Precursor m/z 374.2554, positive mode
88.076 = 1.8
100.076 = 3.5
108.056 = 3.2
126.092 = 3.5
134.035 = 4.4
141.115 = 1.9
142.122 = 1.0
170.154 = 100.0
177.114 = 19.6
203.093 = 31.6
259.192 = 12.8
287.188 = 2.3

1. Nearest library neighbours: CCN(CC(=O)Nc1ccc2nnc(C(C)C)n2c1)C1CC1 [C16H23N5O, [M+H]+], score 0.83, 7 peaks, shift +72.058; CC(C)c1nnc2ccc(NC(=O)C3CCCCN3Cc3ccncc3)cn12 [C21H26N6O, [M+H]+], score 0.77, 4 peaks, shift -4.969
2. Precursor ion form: [M+H]+
3. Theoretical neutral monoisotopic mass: 373.2478
4. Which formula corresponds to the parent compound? C20H31N5O2
5. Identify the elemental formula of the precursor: C20H32N5O2+
6. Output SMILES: CCC(CC)C(C(=O)Nc1ccc2nnc(C(C)C)n2c1)N1CCOCC1
7. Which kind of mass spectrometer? Bruker timsTOF Pro 2
8. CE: 40 eV
9. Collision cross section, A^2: 201.7
